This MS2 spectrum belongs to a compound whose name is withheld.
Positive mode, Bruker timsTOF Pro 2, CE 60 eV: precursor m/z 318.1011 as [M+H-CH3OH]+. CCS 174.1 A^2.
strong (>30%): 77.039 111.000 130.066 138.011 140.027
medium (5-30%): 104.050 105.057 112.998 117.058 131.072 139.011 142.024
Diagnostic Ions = 77.039 = phenyl
Formula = C17H20ClN3O3
Groups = lactam; methoxy; benzene ring; aryl chloride
Smiles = CCC(C)(OC)c1noc(C2CC(=O)N(c3ccccc3Cl)C2)n1
